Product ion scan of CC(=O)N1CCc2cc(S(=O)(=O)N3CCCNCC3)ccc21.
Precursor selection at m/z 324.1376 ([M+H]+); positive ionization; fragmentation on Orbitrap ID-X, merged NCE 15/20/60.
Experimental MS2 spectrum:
44.0493 : 0.043 = C2H6N+ | 56.0492 : 0.027 = C3H6N+ | 68.0491 : 0.023 = C4H6N+ | 70.0648 : 0.060 = C4H8N+ | 91.0539 : 0.033 = C7H7+ | 99.0914 : 0.098 = C5H11N2+ | 118.0648 : 0.398 = C8H8N+ | 119.0727 : 0.033 = C8H9N+ | 120.0805 : 0.080 = C8H10N+ | 134.0598 : 0.509 = C8H8NO+ | 136.0754 : 0.039 | 160.0755 : 0.490 = C10H10NO+ | 162.0911 : 0.267 = C10H12NO+ | 163.0534 : 0.044 = C5H11N2O2S+ | 224.0376 : 0.069 = C10H10NO3S+ | 324.1371 : 1.000 = C15H22N3O3S+
